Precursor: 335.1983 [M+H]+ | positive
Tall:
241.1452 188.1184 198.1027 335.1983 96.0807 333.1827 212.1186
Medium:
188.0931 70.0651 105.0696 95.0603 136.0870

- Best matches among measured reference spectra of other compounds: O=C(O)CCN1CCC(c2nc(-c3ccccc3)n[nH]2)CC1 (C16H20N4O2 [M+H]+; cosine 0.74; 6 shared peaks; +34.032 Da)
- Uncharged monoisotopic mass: 334.1906
- Possible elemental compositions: C19H22N6 (+1.3 ppm), C11H23F5N6 (+1.8 ppm), C15H27FN2O5 (+1.9 ppm), C18H26F4O (-2.9 ppm); 14 CHNOPSFCl formulas within 5 ppm
- Chemical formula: C19H22N6
- Fragment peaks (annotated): 241.1452 C14H17N4+, 212.1186 C13H14N3+, 198.1027 C12H12N3+, 188.1184 C11H14N3+, 96.0807 C6H10N+
- Which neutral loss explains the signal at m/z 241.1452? C5H6N2
- SMILES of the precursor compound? Cc1ccnc(CN2CCC(c3nc(-c4ccccc4)n[nH]3)CC2)n1
- Which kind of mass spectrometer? Orbitrap ID-X
- CE: NCE 45
